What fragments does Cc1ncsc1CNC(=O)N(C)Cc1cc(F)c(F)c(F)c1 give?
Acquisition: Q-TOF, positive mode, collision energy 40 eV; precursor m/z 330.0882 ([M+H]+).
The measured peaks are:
155.0281:100 113.0301:10 145.0266:9 112.0222:5
